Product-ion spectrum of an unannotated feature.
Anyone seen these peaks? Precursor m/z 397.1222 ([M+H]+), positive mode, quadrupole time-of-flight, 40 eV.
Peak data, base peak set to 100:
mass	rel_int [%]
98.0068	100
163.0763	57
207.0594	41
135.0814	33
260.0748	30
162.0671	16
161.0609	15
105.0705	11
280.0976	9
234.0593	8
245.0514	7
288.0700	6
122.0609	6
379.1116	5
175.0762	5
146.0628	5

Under [M+H]+, neutral M equals 397.1222 - 1.0073 = 396.1149 Da.
Taking C21H20N2O4S from the 181 candidates at 10 ppm (+1.4 ppm error, RDBE 13).
Fragment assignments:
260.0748 C14H14NO2S+, loss of C7H7NO2
207.0594 C10H11N2OS+, loss of C11H10O3
163.0763 C10H11O2+, loss of C11H10N2O2S
162.0671 C10H10O2+, loss of C11H11N2O2S
161.0609 C10H9O2+, loss of C11H12N2O2S
135.0814 C9H11O+, loss of C12H10N2O3S
98.0068 C4H4NS+, loss of C17H17NO4
Our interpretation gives 6-methoxy-N-{3-[(1,3-thiazol-4-yl)methoxy]phenyl}-3,4-dihydro-2H-1-benzopyran-3-carboxamide (C21H20N2O4S): c1c(NC(=O)C2COc3ccc(OC)cc3C2)cccc1OCc1cscn1
